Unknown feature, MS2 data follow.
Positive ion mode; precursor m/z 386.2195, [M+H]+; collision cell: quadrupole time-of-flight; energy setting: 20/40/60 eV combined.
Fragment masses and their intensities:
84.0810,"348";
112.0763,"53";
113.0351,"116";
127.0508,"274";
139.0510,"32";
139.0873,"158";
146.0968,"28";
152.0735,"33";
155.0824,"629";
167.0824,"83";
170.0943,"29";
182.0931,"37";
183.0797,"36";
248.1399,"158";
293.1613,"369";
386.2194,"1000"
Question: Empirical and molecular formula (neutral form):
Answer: C20H27N5O3
Question: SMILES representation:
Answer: CC(C)c1noc(CCNC(=O)N(C)C2CCCN(c3ccccc3)C2=O)n1
Question: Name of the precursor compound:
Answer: 1-methyl-1-(2-oxo-1-phenylpiperidin-3-yl)-3-{2-[3-(propan-2-yl)-1,2,4-oxadiazol-5-yl]ethyl}urea
